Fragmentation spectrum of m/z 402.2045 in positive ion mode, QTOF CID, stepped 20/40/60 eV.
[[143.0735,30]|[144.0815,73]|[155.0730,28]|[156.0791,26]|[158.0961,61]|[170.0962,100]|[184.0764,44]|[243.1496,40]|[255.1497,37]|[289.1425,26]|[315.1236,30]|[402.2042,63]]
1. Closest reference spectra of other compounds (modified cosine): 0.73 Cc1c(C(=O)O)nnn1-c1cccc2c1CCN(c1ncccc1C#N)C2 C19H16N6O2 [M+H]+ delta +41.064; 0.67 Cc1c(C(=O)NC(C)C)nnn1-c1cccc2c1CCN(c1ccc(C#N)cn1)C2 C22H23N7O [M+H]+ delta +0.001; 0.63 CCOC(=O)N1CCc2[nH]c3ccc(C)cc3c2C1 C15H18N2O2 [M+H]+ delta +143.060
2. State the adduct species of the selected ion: [M+H]+
3. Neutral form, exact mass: 401.1964
4. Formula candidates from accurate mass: C22H23N7O (+2.0 ppm), C16H33F2N3O2S2 (-2.5 ppm), C19H33ClN3O2P (-6.7 ppm), C16H36ClN3O2S2 (+8.7 ppm), C15H36N3O3PS2 (+9.1 ppm); 80 CHNOPSFCl formulas within 10 ppm
5. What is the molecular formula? C22H23N7O
6. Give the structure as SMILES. CCCNC(=O)c1nnn(-c2cccc3c2CCN(c2ncccc2C#N)C3)c1C
